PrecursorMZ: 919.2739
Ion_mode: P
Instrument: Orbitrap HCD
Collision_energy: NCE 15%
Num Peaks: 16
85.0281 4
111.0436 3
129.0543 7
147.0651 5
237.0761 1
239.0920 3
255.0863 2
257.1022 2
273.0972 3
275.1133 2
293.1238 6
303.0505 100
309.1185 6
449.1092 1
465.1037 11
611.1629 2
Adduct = [M+H]+
Formula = C39H50O25
Smiles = CC1OC(OCC2OC(Oc3c(-c4ccc(O)c(O)c4)oc4cc(O)cc(O)c4c3=O)C(OC3OC(C)C(O)C(OC4OC(CO)C(O)C(O)C4O)C3O)C(O)C2O)C(O)C(O)C1O
Reported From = Monteverdia aquifolia
